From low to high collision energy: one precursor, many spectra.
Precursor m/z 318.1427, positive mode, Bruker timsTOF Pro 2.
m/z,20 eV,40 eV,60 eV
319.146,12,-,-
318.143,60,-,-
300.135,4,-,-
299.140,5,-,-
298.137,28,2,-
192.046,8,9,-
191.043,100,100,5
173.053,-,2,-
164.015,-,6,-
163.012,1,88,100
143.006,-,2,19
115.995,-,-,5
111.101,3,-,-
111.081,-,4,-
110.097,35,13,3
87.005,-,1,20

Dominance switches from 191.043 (C7H6F3N2O+) to 163.012 (C5H2F3N2O+) across the collision energy range.
- The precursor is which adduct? [M+H]+
- Suggest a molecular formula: C14H18F3N3O2
- Molecular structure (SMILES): CCn1cc(C(=O)N2CCCC3OCCC32)c(C(F)(F)F)n1
